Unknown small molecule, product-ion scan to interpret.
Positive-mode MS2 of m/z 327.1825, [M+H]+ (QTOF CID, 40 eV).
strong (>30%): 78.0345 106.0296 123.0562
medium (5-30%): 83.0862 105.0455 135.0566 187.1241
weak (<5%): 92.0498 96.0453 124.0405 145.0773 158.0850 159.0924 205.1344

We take [M+H]+, so the intact neutral weighs 327.1825 - 1.0073 = 326.1752 Da.
Neutral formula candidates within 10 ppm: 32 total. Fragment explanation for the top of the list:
C15H23FN4O3 -0.6 ppm, 100%
C16H27N2O3P -2.2 ppm, 100%
C18H22N4O2 +2.9 ppm, 100%
C15H26N4O2S -7.4 ppm, 100%
Coverage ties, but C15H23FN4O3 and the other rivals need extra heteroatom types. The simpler C18H22N4O2 is right (+2.9 ppm; RDBE 10).
Proposed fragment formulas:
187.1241 C12H15N2+, loss of C6H8N2O2
135.0566 C7H7N2O+, loss of C11H16N2O
123.0562 C6H7N2O+, loss of C12H16N2O
106.0296 C6H4NO+, loss of C12H19N3O
105.0455 C6H5N2+, loss of C12H18N2O2
83.0862 C6H11+, loss of C12H12N4O2
78.0345 C5H4N+, loss of C13H19N3O2
Proposed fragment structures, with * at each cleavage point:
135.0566 *CNC(=O)c1ccccn1
83.0862 *CC(*)(C)CCC
Result: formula C18H22N4O2, SMILES CCCC(C)(CNC(=O)c1ccccn1)NC(=O)c1ccccn1
Exact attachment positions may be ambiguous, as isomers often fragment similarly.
